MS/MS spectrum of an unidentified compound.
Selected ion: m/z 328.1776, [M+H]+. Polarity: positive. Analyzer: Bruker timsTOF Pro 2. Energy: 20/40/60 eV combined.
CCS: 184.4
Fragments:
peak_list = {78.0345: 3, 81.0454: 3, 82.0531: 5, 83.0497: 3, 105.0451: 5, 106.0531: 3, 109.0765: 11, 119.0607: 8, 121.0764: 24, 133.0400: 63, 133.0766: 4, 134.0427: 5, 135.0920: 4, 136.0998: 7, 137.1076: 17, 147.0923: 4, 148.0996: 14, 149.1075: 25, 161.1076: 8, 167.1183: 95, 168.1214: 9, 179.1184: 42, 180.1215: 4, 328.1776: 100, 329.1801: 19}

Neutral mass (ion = [M+H]+): 328.1776 - 1.0073 = 327.1703 Da.
31 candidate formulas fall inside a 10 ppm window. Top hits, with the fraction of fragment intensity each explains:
C14H22FN5O3 -1.1 ppm, 92%
C17H21N5O2 +2.4 ppm, 91%
C15H26N3O3P -2.6 ppm, 91%
C16H26ClN3O2 -3.2 ppm, 74%
C14H25N5O2S -7.9 ppm, 91%
Coverage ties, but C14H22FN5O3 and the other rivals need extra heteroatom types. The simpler C17H21N5O2 is right (+2.4 ppm; RDBE 10).
Fragment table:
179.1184 C10H15N2O+, loss of C7H7N3O
167.1183 C9H15N2O+, loss of C8H7N3O
149.1075 C9H13N2+, loss of C8H9N3O2
133.0400 C7H5N2O+, loss of C10H17N3O
121.0764 C7H9N2+, loss of C10H13N3O2
Each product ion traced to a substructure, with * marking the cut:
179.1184 *CC1CCOC1c1nccn1CC
167.1183 *C1CCOC1c1nccn1CC
133.0400 *C(=O)c1cc(C#N)[nH]c1C
Identified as c1(C(=O)NCC2CCOC2c2nccn2CC)cc(C#N)[nH]c1C (molecular formula C17H21N5O2).
